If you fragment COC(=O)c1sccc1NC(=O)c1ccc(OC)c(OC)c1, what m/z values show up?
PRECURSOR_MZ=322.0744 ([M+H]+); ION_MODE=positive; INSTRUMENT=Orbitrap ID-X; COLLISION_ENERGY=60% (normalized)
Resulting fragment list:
30-100% | 79.0538, 95.0487, 155.0697, 165.0542
5-30% | 66.0460, 91.0541, 94.0286, 94.0409, 109.0644, 121.0280, 122.0358
